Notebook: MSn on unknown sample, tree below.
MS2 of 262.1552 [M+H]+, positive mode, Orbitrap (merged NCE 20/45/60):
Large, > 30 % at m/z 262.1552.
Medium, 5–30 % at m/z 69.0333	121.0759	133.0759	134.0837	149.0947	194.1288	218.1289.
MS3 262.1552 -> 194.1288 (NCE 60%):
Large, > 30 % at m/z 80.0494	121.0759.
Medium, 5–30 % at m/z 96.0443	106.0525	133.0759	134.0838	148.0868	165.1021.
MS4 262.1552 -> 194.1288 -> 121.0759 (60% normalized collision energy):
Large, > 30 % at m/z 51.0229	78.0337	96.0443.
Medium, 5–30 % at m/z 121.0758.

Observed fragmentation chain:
C14H20N3O2+ -(C4H4O)-> C10H16N3O+ -(C3H7NO)-> C7H9N2+
Question: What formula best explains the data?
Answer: C14H19N3O2
Question: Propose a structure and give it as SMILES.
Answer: O=C(NCc1ccnc(N2CCOCC2)c1)C1CC1
